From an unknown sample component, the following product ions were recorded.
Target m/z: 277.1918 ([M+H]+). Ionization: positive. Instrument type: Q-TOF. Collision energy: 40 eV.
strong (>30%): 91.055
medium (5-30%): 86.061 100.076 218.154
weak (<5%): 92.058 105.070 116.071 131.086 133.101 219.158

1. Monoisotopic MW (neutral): 276.1838
2. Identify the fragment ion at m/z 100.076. C5H10NO+
3. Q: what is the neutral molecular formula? C16H24N2O2
4. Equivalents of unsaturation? 6
5. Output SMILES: CNC(=O)C1CN(CCCCc2ccccc2)CCO1
